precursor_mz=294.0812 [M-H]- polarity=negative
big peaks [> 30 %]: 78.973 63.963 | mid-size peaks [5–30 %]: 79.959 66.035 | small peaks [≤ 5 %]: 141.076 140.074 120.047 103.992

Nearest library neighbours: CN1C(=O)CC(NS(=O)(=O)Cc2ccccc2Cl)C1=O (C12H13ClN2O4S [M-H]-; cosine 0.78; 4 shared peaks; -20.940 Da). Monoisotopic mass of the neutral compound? 295.0878. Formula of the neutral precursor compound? C14H17NO4S. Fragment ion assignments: 78.973 HNO2S-; 66.035 C4H4N-; 63.963 O2S-. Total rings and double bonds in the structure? 7. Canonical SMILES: O=C(O)C1CC1C1CC1NS(=O)(=O)Cc1ccccc1. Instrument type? Bruker timsTOF Pro 2. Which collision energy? 60 eV. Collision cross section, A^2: 162.7.
